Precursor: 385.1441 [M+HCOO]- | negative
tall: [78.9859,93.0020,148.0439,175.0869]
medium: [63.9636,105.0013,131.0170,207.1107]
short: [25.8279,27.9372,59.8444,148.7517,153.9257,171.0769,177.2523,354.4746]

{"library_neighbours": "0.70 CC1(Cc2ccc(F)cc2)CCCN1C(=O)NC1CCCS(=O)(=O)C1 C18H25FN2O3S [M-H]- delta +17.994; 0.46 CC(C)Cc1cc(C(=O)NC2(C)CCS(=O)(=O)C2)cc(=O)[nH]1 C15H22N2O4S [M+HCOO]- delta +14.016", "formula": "C16H24N2O4S", "precursor_ion": "C17H25N2O6S-", "groups": "sulfone; methoxy; urea; benzene ring", "smiles": "COc1ccccc1C(C)(C)NC(=O)NC1CCCS(=O)(=O)C1", "instrument": "Bruker timsTOF Pro 2", "collision_energy": "40 eV", "ccs": "192.4"}
